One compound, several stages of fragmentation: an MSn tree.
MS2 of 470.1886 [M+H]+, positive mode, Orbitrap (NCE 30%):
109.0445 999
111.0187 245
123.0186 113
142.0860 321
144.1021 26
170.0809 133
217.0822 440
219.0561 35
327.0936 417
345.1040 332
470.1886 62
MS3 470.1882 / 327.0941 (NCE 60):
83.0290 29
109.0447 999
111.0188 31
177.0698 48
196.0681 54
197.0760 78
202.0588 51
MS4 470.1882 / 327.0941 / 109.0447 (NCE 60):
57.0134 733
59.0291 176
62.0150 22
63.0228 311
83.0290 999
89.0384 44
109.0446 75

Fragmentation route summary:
C25H26F2N3O4+, minus C7H13NO2 gives C18H13F2N2O2+, minus C11H7FN2O2 gives C7H6F+
Question: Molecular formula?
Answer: C25H25F2N3O4
Question: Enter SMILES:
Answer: c1ccc(F)cc1Cn1cc(C(=O)N2CCC(C(=O)OC)CC2)c(OCc2cccc(F)c2)n1
